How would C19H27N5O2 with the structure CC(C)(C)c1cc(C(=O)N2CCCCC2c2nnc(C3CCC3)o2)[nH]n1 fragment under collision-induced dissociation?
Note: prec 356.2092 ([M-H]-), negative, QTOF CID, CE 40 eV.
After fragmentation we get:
80.0499 -> 2 C5H6N-
95.0256 -> 6 C4H3N2O-
98.0611 -> 100 C5H8NO-
123.0566 -> 7 C6H7N2O-
123.0930 -> 24 C7H11N2-
166.0993 -> 9 C8H12N3O-
178.0969 -> 4 C9H12N3O-
206.1304 -> 4 C11H16N3O-
215.1188 -> 2 C13H15N2O-
216.1155 -> 3 C12H14N3O-
230.1304 -> 63
232.1454 -> 35 C13H18N3O-
244.1447 -> 7
247.1585 -> 7
256.1594 -> 2
257.1430 -> 11
